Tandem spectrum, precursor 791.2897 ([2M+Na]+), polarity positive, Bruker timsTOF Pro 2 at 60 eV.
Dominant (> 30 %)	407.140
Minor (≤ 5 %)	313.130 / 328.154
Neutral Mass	384.1508
Formula	C21H24N2O3S
